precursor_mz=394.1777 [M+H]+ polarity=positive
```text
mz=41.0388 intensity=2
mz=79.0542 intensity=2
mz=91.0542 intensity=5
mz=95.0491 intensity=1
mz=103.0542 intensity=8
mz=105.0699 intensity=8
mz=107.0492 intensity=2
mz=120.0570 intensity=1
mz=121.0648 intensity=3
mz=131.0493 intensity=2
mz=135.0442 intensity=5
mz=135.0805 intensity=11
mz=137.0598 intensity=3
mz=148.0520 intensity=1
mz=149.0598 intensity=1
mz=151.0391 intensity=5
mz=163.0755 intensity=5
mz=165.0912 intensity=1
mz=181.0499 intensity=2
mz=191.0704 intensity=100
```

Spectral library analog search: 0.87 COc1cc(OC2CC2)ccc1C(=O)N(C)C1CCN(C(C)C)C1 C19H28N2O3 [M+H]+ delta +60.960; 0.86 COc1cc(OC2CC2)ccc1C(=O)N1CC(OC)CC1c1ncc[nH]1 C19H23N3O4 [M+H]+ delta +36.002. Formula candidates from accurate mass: C23H19N7 (+0.6 ppm), C20H28FN3S2 (-1.1 ppm), C13H25FN7O4P (+3.7 ppm), C22H23N3O4 (+4.0 ppm), C10H29FN7O4PS (-4.9 ppm); 46 CHNOPSFCl formulas within 5 ppm. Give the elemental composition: C22H23N3O4. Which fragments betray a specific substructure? 135.0442 = methylenedioxybenzyl or methoxybenzoyl, 91.0542 = benzyl/tropylium. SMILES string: C=CCOc1cc(OC)ccc1C(=O)NC(C)c1nc(Cc2ccccc2)no1. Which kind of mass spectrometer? Orbitrap ID-X. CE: stepped or merged NCE 15/20/60.
